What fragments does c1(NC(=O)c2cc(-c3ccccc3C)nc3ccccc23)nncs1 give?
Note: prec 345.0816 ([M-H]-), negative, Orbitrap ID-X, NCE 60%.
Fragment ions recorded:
strong (>30%): 218.0964 [C16H12N-] 286.0974
medium (5-30%): 41.9980 [CNO-] 57.9751
weak (<5%): 41.0140 216.0808 [C16H10N-] 243.0913 [C17H11N2-]
